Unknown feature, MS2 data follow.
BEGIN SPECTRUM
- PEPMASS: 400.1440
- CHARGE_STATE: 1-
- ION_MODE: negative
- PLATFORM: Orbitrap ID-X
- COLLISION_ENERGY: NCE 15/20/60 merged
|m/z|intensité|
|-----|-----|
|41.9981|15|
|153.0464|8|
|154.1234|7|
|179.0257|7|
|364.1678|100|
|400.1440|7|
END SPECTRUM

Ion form [M+Cl]-; neutral M computed as 400.1440 - 34.9694 = 365.1746.
Elemental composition C18H24FN3O4 (-1.3 ppm, RDBE 8), picked from 30 formulas within 5 ppm.
Consistent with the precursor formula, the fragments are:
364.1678 C18H23FN3O4-, loss of hydrogen chloride (ClH)
179.0257 C8H4FN2O2-, loss of C10H20ClNO2
154.1234 C9H16NO-, loss of C9H8ClFN2O3
41.9981 CNO-, loss of C17H24ClFN2O3; cyanate
Rough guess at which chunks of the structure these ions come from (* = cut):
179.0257 *C(=O)Nc1ccc(F)c(C(N)=O)c1
The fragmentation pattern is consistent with NC(=O)c1cc(NC(=O)N2CCOCC2C2CCCCC2O)ccc1F, formula C18H24FN3O4.
